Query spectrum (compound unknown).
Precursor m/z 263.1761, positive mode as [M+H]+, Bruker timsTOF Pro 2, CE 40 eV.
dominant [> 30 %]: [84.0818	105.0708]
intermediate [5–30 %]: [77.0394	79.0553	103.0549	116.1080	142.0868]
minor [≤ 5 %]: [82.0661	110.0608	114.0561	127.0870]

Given [M+H]+, one obtains M = 263.1761 - 1.0073 = 262.1688 Da.
Formula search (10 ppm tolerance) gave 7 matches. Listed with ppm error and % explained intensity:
C8H22N8S 0.0 ppm, 25%
C12H23FN2O3 -1.7 ppm, 28%
C15H22N2O2 +2.7 ppm, 100%
C8H19FN8O +8.5 ppm, 33%
Fragment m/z 114.0561 (C5H8NO2+) is derivable from C15H22N2O2 only; C8H19FN8O lacks the atoms for it.
Since C15H22N2O2 explains more fragment intensity than any rival, it was chosen (+2.7 ppm, RDBE 6).
Key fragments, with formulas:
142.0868 C7H12NO2+, loss of C8H11N
116.1080 C6H14NO+, loss of C9H9NO
105.0708 C8H9+, loss of C7H14N2O2
103.0549 C8H7+, loss of C7H16N2O2
84.0818 C5H10N+, loss of C10H13NO2; tetrahydropyridinium (piperidine type)
79.0553 C6H7+, loss of C9H16N2O2
77.0394 C6H5+, loss of C9H18N2O2; phenyl
Best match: C1CN(C(=O)NC(C)c2ccccc2)CCC1OC [C15H22N2O2]
